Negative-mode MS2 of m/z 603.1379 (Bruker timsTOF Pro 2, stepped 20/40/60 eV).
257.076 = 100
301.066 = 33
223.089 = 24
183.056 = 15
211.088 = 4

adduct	[2M-H]-
formula	C15H14N2O3S
smiles	O=C(O)Cc1cccc(NC(=O)c2csc(C3CC3)n2)c1
